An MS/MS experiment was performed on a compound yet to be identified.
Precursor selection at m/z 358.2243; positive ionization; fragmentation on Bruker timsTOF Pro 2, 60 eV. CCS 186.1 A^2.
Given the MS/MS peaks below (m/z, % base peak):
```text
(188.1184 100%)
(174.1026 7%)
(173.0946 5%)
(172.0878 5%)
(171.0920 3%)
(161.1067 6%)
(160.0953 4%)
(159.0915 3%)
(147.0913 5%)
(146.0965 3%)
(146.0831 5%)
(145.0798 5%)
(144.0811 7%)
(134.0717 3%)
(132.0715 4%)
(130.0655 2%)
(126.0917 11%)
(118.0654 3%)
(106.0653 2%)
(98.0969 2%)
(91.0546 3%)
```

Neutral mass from [M+H]+: 358.2243 - 1.0073 = 357.2170 Da.
30 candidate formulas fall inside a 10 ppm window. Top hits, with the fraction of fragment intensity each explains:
C19H27N5O2 +1.5 ppm, 95%
C17H26F3N5 +8.4 ppm, 83%
C14H25F2N9 -8.6 ppm, 83%
C24H27N3 -9.7 ppm, 87%
Peak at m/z 126.0917: consistent with C7H12NO+ from C19H27N5O2, impossible for C24H27N3.
Preferred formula C19H27N5O2 -- +1.5 ppm, RDBE 9, strongest fragment support.
Explained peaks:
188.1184 C11H14N3+, loss of C8H14N2O2
174.1026 C10H12N3+, loss of C9H16N2O2
172.0878 C10H10N3+, loss of C9H18N2O2
159.0915 C10H11N2+, loss of C9H17N3O2
126.0917 C7H12NO+, loss of C12H16N4O
The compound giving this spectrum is N-[1-(2-oxopyrrolidin-1-yl)propan-2-yl]-2-{1,3,4,6-tetramethyl-1H-pyrazolo[3,4-b]pyridin-5-yl}acetamide, C19H27N5O2, SMILES Cc1nc2c(c(C)nn2C)c(C)c1CC(=O)NC(C)CN1CCCC1=O.
